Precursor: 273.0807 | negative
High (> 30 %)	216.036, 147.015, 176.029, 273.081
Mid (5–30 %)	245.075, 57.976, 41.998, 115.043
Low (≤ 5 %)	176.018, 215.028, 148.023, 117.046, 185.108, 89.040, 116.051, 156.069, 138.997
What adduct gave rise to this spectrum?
[M-H]-
Formula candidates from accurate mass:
C7H17Cl2FN6 (+1.5 ppm), C13H14N4OS (-3.1 ppm), C14H15N2O2P (+3.1 ppm), C13H20ClO2P (-3.5 ppm), C14H20Cl2O (-4.2 ppm); 15 CHNOPSFCl formulas within 5 ppm
Identify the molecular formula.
C13H14N4OS
Hallmark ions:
41.998 = cyanate
Can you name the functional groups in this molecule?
amide, secondary amine, benzene ring, pyrrolidine
Translate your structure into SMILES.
O=C(Nc1snnc1-c1ccccc1)C1CCCN1
MS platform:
Orbitrap ID-X, MSn scans merged into one pseudo-MS2
Collision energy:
merged NCE 20/30/40/60
